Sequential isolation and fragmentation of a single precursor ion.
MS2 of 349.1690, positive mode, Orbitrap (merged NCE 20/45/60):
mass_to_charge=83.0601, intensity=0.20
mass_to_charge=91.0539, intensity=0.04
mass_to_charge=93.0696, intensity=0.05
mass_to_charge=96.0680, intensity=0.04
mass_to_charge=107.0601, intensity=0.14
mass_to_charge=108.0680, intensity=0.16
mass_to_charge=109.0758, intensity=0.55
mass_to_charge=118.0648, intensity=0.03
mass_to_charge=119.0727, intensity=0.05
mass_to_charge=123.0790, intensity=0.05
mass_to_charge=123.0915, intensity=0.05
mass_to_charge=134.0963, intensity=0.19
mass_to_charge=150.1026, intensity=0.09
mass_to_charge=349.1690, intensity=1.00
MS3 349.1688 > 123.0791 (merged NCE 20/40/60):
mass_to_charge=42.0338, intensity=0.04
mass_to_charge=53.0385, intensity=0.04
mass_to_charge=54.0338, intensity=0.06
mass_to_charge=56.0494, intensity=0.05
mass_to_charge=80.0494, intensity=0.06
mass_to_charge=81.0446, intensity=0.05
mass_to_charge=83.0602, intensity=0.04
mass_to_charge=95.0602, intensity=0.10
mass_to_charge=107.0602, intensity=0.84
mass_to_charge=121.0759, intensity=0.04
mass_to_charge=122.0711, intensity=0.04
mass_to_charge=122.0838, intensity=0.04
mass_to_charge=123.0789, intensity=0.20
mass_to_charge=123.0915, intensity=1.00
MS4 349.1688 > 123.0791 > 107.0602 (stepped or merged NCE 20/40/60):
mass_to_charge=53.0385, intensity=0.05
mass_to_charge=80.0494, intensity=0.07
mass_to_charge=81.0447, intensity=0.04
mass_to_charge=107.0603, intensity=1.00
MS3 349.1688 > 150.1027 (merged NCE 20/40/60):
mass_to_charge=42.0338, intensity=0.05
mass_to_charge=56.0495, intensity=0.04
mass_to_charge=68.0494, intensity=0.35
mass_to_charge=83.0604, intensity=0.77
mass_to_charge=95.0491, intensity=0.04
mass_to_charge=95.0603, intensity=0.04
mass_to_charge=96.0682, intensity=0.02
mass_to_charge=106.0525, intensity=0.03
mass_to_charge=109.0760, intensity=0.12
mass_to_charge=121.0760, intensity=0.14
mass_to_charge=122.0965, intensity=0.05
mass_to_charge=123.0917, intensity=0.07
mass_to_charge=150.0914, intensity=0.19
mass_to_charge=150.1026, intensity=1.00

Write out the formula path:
C17H25N4O2S+ -(C11H16NO2S)-> C6H9N3+ -(H2N)-> C6H7N2+
C17H25N4O2S+ -(C9H13NO2S)-> C8H12N3+
Q: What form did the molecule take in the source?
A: [M+H]+
Q: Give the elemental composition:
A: C17H24N4O2S
Q: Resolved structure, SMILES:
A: Cc1ccc(S(=O)(=O)N2CCC(c3nccn3C)C2)cc1N(C)C
